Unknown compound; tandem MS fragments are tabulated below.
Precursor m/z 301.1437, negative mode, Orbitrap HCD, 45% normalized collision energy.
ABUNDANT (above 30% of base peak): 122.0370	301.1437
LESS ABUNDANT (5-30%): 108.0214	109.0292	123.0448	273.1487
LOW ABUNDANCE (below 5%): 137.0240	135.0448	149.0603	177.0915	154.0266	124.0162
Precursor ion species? [M-H]-. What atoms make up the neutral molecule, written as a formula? C18H22O4. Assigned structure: c1cc(CC(C)C(C)Cc2ccc(O)c(O)c2)cc(O)c1O. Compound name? Masoprocol.
